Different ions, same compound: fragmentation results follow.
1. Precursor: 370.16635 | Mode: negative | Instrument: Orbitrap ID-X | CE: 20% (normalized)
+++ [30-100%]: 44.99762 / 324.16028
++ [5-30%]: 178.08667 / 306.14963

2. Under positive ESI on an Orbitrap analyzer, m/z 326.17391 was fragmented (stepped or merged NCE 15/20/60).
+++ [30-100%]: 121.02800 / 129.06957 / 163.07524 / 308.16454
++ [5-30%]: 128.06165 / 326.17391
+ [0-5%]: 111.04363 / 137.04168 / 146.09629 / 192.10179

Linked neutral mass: 325.1681 from 370.16635 as [M+HCOO]-; 325.1666 from 326.17391 as [M+H]+
1. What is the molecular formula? C20H23NO3
2. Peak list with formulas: from the [M+H]+ precursor, 308.16454 C20H22NO2+, 163.07524 C10H11O2+, 129.06957 C10H9+, 128.06165 C10H8+, 121.02800 C7H5O2+
3. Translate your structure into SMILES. CC(C)Oc1ccc(C(=O)NCC2(O)Cc3ccccc3C2)cc1
